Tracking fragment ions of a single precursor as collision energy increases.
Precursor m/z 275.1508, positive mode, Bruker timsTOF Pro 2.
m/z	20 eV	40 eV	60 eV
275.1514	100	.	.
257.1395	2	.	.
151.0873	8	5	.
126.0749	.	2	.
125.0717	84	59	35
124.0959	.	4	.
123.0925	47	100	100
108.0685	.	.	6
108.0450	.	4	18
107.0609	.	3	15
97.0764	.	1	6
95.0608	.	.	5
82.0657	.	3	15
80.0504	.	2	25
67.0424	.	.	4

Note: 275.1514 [C14H19N4O2+] is the top peak at low CE, replaced by 123.0925 [C7H11N2+] once the energy is high.
adduct: [M+H]+
fragments: 125.0717 C6H9N2O+; 123.0925 C7H11N2+; 108.0450 C6H6NO+; 107.0609 C6H7N2+; 82.0657 C5H8N+; 80.0504 C5H6N+
formula: C14H18N4O2
smiles: Cc1ccc(O)c(NC(=O)C(C)c2c(C)n[nH]c2C)n1
name: 2-(3,5-dimethyl-1H-pyrazol-4-yl)-N-(3-hydroxy-6-methylpyridin-2-yl)propanamide
